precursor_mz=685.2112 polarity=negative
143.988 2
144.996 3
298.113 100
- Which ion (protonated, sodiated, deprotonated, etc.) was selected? [2M-H]-
- Write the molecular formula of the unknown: C15H21NO6S
- Candidate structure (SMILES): COCC1(C2CCC2)CN(S(=O)(=O)c2cc(C(=O)O)oc2C)C1
- Which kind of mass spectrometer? Bruker timsTOF Pro 2
- Which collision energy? 60 eV
- CCS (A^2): 249.7
